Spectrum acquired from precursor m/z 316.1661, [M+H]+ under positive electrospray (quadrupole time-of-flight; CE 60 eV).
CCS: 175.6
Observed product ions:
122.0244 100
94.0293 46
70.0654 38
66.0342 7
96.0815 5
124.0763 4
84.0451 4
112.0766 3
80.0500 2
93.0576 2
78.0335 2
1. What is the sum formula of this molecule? C17H21N3O3
2. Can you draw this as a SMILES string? c1cc(OC(C)C)ncc1C(=O)N1CCCC1c1cc(C)no1
